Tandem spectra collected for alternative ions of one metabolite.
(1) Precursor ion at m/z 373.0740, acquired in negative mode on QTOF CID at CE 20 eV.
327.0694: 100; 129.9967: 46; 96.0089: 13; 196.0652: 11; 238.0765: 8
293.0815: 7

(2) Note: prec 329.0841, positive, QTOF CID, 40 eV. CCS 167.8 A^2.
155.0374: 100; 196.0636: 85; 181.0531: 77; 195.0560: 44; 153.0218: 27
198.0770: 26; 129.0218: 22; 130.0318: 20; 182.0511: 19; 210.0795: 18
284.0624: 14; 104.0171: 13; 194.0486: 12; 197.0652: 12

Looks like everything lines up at 328.0758 from 373.0740 as [M+HCOO]-; 328.0768 from 329.0841 as [M+H]+ neutral.
1. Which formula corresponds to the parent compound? C13H17ClN4O2S
2. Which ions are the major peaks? from the [M+HCOO]- precursor, 327.0694 C13H16ClN4O2S-; 238.0765 C11H13ClN3O-; 129.9967 C4H4NO2S-
3. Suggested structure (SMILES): NC(=O)CSCC(=O)N1CCN(c2cc(Cl)ccn2)CC1
4. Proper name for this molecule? 2-({2-[4-(4-chloropyridin-2-yl)piperazin-1-yl]-2-oxoethyl}sulfanyl)acetamide
